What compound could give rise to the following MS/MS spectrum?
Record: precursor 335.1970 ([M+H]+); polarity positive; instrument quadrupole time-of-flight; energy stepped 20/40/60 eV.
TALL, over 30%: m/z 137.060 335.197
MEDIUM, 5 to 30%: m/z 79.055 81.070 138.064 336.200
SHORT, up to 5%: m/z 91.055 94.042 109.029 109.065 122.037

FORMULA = C18H26N2O4
SMILES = CC(C)c1occc1C(=O)N1CCC(C2CCC(C(N)=O)O2)CC1
